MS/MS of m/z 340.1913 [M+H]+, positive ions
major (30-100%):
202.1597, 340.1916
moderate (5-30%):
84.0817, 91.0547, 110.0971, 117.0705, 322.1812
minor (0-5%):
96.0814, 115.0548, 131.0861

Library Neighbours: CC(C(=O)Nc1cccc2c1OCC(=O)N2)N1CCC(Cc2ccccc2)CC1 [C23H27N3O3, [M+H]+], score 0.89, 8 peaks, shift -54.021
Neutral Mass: 339.1834
Formula: C21H25NO3
Fragments: 202.1597 C14H20N+, 117.0705 C9H9+, 110.0971 C7H12N+, 91.0547 C7H7+, 84.0817 C5H10N+
Diagnostic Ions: 91.0547 = benzyl/tropylium, 84.0817 = tetrahydropyridinium (piperidine type)
Smiles: c1ccccc1CC1CCN(CCOc2ccccc2C(=O)O)CC1
Instrument: Bruker timsTOF Pro 2
Collision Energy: stepped 20/40/60 eV
Ccs: 179.2
